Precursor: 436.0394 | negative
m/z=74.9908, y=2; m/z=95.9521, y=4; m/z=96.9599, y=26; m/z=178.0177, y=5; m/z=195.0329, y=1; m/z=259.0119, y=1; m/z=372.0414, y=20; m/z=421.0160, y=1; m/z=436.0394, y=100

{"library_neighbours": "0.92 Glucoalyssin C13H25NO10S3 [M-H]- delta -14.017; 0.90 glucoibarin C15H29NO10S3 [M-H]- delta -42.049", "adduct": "[M-H]-", "formula": "C12H23NO10S3", "fragments": "372.0414 C11H18NO9S2-; 178.0177 C5H8NO4S-; 96.9599 HO4S-; 95.9521 O4S-", "diagnostic_ions": "96.9599 = hydrogen sulfate", "np_class": "Amino acids and Peptides / Amino acid glycosides", "smiles": "[O-][S+](C)CCCCC(=NOS(=O)(=O)O)SC1OC(CO)C(O)C(O)C1O", "name": "Glucoraphanin", "reported_from": "Brassica oleracea, Brassica rapa, among others", "instrument": "Orbitrap ID-X", "collision_energy": "NCE 20"}
